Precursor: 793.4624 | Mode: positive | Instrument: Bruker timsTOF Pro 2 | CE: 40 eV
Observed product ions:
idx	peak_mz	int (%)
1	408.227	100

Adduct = [2M+Na]+
Formula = C22H31N3O3
